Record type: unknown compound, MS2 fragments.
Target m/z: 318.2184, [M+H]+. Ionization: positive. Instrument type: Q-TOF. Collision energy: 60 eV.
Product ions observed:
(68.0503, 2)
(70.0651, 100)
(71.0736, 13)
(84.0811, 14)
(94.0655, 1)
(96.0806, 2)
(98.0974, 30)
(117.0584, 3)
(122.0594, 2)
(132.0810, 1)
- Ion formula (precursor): C18H28N3O2+
- Interpreted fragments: 98.0974 C6H12N+; 84.0811 C5H10N+; 71.0736 C4H9N+; 70.0651 C4H8N+
- Annotate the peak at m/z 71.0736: C4H9N+
- Diagnostic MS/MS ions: 70.0651 = pyrrolinium (proline/pyrrolidine immonium)
- State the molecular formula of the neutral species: C18H27N3O2
- Number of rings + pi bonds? 7
- What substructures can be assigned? amide, secondary amine, tertiary amine, benzene ring, pyrrolidine
- Any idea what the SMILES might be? Cc1cc(NC(=O)C2CCCN2)ccc1OCCN1CCCC1
